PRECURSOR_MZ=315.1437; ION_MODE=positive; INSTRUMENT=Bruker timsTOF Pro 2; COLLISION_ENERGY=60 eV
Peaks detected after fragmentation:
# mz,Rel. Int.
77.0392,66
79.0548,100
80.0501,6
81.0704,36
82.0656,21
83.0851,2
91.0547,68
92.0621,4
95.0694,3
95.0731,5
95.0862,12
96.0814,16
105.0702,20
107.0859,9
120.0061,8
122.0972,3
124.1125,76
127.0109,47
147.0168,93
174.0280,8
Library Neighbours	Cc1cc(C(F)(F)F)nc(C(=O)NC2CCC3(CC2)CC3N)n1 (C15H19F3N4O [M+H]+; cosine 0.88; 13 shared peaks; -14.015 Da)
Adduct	[M+H]+
Neutral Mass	314.1354
Formula	C14H17F3N4O
Smiles	NC1CC12CCC(NC(=O)c1cc(C(F)(F)F)ncn1)CC2
